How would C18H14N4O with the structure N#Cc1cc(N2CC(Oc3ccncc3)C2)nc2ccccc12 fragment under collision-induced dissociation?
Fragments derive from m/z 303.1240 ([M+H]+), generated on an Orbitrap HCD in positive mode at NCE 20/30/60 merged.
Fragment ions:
134.060; I=35 / 153.045; I=145 / 171.055; I=649 / 181.076; I=33 / 182.071; I=68 / 193.063; I=57 / 198.066; I=23 / 207.079; I=29 / 208.087; I=999 / 303.124; I=160
